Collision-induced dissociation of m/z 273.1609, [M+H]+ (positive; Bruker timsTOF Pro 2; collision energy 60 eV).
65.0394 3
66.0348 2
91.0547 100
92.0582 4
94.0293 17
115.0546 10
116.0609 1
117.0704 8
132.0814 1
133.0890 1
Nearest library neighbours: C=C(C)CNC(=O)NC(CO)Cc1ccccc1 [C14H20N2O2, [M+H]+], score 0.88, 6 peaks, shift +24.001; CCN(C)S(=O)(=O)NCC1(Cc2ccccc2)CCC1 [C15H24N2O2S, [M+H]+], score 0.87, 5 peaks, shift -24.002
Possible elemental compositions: C8H22ClFN6O (+3.2 ppm), C7H22FN6O2P (+3.8 ppm), C16H20N2O2 (+4.2 ppm), C13H21F5 (-10.0 ppm); 16 CHNOPSFCl formulas within 10 ppm
Formula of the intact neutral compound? C16H20N2O2
Motif-indicating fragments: 91.0547 = benzyl/tropylium
Which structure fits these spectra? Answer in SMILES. COCC(Cc1ccccc1)N(C)C(=O)c1ccc[nH]1
